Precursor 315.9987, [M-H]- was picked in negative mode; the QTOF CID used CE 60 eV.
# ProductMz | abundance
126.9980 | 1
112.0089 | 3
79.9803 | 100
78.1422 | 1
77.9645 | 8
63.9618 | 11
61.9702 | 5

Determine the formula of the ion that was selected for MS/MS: C11H11ClN3O2S2-. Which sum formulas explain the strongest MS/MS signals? 112.0089 C6H5Cl-, 79.9803 H2NO2S-, 77.9645 NO2S-, 63.9618 O2S-, 61.9702 NOS-. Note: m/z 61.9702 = NOS-. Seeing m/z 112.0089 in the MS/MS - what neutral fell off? C5H6N3O2S2. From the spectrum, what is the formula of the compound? C11H12ClN3O2S2. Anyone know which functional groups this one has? aniline nitrogen; sulfonamide; benzene ring; thiazole; aryl chloride. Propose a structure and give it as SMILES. Cc1nc(NCc2ccccc2Cl)sc1S(N)(=O)=O.
